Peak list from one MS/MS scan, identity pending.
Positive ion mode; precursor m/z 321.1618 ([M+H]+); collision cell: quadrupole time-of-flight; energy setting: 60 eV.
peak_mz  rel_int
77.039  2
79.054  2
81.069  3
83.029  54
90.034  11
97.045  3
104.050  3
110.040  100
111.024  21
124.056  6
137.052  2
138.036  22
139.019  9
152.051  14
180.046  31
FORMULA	C17H21FN2O3
SMILES	CC(=O)Nc1ccc(F)c(C(=O)N2CCOC3CCCCC32)c1
NAME	N-[4-fluoro-3-(octahydro-2H-1,4-benzoxazine-4-carbonyl)phenyl]acetamide
